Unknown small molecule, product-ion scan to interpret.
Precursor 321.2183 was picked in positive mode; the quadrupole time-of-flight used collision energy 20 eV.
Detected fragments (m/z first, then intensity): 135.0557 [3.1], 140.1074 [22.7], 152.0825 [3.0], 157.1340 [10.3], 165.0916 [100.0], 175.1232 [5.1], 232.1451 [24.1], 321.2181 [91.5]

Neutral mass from [M+H]+: 321.2183 - 1.0073 = 320.2110 Da.
With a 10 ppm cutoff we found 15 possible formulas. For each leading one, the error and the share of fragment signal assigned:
C18H28N2O3 +3.2 ppm, 84%
C13H29ClN6O +5.9 ppm, 79%
C12H29N6O2P +6.4 ppm, 34%
Fragment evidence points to C18H28N2O3; deviation +3.2 ppm, 6 rings plus double bonds.
Formulas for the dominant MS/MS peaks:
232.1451 C15H20O2+, loss of C3H9N2O
165.0916 C10H13O2+, loss of C8H16N2O
157.1340 C8H17N2O+, loss of C10H12O2
152.0825 C9H12O2+, loss of C9H17N2O
140.1074 C8H14NO+, loss of C10H15NO2
Product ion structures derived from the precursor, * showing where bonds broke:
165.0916 *C(C)c1ccc(OC)c(OC)c1
157.1340 *NC(=O)C1CCN(C)C(C)C1
140.1074 *C(=O)C1CCN(C)C(C)C1
What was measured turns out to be COc1ccc(C(C)NC(=O)C2CCN(C)C(C)C2)cc1OC, i.e. C18H28N2O3.
